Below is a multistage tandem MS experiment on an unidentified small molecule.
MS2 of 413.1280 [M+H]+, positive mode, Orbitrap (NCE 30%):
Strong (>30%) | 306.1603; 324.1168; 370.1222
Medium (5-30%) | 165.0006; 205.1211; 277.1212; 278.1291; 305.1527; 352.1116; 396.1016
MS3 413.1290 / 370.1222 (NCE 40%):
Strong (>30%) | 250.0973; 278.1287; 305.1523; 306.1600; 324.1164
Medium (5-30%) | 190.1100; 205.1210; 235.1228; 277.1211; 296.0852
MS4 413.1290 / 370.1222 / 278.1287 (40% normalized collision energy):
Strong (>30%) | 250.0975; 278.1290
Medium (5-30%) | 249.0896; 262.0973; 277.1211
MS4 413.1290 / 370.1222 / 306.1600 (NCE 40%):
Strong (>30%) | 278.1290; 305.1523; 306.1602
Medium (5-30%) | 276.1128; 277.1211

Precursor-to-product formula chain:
C20H21N4O4S+, minus CHNO gives C19H20N3O3S+, minus O2S gives C19H20N3O+
- Which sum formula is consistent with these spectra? C20H20N4O4S
- Candidate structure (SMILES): c12ccc(NC3=C(C(N)=O)S(=O)(=O)c4ccccc43)cc1n(CC)c(=O)n2CC
- Can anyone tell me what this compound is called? 3-[(1,3-DIETHYL-2-OXO-2,3-DIHYDRO-1H-1,3-BENZIMIDAZOL-5-YL)AMINO]-1,1-DIOXO-1H-1-BENZOTHIOPHENE-2-CARBOXAMIDE
